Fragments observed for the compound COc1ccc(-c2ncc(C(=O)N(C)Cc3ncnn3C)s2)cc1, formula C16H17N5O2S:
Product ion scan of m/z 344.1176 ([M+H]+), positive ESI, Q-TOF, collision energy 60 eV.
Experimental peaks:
133.053 ... 100
190.033 ... 47 (C10H8NOS+)
103.042 ... 10
146.061 ... 7
175.009 ... 7
163.022 ... 5
147.014 ... 4 (C8H5NS+)
77.039 ... 4 (C6H5+)
192.031 ... 3
90.034 ... 2
CCS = 185.9
